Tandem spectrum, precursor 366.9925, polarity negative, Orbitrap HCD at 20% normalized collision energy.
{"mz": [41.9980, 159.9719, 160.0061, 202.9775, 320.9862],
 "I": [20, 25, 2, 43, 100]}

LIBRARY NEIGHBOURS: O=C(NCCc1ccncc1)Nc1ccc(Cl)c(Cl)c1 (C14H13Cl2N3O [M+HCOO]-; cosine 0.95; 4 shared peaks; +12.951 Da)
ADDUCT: [M+HCOO]-
CANDIDATE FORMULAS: C10H6N6O3S2 (+0.1 ppm), C11H12Cl2N2O3S (-0.8 ppm), C14H8Cl2F4 (+1.2 ppm), C12H5Cl2FN6 (+1.9 ppm); 48 CHNOPSFCl formulas within 5 ppm
FORMULA: C11H12Cl2N2O3S
RDBE: 6
SMILES: O=C(Nc1ccc(Cl)c(Cl)c1)NC1CCS(=O)(=O)C1
